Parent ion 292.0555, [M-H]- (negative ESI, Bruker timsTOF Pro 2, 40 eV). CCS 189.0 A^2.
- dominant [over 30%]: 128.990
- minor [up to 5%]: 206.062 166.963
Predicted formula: C15H13ClFNO2. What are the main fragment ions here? 206.062 C14H8NO-; 128.990 C6H3ClF-. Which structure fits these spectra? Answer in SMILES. O=C(NC(CO)c1ccccc1)c1ccc(F)c(Cl)c1.
